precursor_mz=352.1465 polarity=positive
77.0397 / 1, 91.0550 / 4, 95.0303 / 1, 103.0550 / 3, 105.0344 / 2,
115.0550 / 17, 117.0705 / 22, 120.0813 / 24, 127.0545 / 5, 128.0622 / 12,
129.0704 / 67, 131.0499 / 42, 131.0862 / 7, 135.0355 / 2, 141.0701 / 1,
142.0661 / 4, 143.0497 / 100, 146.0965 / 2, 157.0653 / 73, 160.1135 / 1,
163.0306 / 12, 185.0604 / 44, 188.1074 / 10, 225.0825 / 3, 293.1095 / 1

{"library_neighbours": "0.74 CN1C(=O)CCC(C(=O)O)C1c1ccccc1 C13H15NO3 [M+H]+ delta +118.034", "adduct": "[M+H]+", "neutral_mass": "351.1383", "formula": "C20H18FN3O2", "fragments": "188.1074 C12H14NO+; 163.0306 C8H4FN2O+; 157.0653 C11H9O+; 143.0497 C10H7O+; 129.0704 C10H9+; 127.0545 C10H7+; 120.0813 C8H10N+", "rdbe": "13", "smiles": "CN1C(=O)CCC(c2nc(-c3ccc(F)cc3)no2)C1c1ccccc1", "name": "5-[3-(4-fluorophenyl)-1,2,4-oxadiazol-5-yl]-1-methyl-6-phenylpiperidin-2-one", "instrument": "Bruker timsTOF Pro 2", "collision_energy": "40 eV", "ccs": "187.7"}
